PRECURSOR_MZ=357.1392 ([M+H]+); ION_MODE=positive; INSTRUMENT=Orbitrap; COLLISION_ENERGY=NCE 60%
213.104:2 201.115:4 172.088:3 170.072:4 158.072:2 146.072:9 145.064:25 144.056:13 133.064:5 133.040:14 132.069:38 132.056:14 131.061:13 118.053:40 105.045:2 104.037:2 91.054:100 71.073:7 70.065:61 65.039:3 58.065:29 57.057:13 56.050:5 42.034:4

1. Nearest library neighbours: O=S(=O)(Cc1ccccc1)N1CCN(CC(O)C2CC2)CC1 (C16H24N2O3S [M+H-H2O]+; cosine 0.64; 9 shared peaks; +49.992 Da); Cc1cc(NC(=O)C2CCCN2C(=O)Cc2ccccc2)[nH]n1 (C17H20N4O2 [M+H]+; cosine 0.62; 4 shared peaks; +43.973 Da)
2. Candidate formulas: C11H20N10S2 (+1.5 ppm), C15H19ClF2N6 (-2.4 ppm), C9H22FN8O2PS (+3.1 ppm), C18H20N4O2S (+3.4 ppm); 38 CHNOPSFCl formulas within 5 ppm
3. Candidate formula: C18H20N4O2S
4. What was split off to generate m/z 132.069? C10H13N2O2S
5. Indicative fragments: 91.054 = benzyl/tropylium; 70.065 = pyrrolinium (proline/pyrrolidine immonium)
6. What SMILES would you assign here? CN(C1CCN(c2ccc(C#N)nc2)C1)S(=O)(=O)Cc1ccccc1
